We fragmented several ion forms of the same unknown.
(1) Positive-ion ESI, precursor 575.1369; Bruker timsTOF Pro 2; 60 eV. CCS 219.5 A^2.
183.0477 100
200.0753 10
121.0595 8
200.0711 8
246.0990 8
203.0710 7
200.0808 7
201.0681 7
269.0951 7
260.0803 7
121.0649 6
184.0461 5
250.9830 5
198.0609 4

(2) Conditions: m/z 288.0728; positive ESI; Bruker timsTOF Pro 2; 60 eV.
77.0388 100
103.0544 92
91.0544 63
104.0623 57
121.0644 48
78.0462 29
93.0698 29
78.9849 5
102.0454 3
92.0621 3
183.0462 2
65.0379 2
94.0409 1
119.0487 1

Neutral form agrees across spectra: 287.0648 from 575.1369 as [2M+H]+; 287.0655 from 288.0728 as [M+H]+.
FORMULA: C12H17NO3S2
FRAGMENTS: from the [2M+H]+ precursor, 200.0753 C9H14NO2S+; 183.0477 C9H11O2S+
SMILES: CSCC(=O)NCCc1ccc(S(C)(=O)=O)cc1
